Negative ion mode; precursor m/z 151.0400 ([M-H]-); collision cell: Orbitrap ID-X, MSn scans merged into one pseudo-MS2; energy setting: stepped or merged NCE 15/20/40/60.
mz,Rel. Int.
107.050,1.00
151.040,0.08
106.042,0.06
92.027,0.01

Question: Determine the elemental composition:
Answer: C8H8O3
Question: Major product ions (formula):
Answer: 107.050 C7H7O-, 106.042 C7H6O-
Question: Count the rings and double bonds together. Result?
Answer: 5
